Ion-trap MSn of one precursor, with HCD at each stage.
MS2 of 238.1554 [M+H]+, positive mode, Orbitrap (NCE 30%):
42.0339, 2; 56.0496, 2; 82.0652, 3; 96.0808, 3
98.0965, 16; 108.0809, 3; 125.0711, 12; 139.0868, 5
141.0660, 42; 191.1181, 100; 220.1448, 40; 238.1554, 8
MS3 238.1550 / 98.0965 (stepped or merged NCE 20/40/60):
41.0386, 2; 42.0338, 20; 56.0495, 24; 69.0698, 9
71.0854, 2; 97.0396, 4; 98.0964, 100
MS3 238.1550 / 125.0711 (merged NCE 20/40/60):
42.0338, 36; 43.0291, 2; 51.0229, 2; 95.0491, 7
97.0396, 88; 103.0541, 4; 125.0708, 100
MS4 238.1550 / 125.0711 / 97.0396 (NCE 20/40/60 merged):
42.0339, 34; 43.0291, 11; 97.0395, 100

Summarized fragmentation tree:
C12H20N3O2+, minus C6H8N2O2 gives C6H12N+
C12H20N3O2+, minus C6H11NO gives C6H9N2O+, minus C2H4 gives C4H5N2O+
{"formula": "C12H19N3O2", "smiles": "c1c2c(nn1CC)C(O)CC1(CCNCC1)O2"}
